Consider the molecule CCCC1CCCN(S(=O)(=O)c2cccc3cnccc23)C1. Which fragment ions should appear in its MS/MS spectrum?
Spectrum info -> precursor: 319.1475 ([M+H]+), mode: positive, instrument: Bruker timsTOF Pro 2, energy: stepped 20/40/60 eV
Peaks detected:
<peaks>
77.039,3 = C6H5+
91.055,3 = C7H7+
98.097,3 = C6H12N+
102.047,6
103.054,6
117.058,7
118.065,10
126.128,83 = C8H16N+
128.050,6 = C9H6N+
129.058,69 = C9H7N+
130.065,40 = C9H8N+
145.053,9
146.060,62
194.027,12 = C9H8NO2S+
319.148,100 = C17H23N2O2S+
</peaks>
CCS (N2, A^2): 180.2
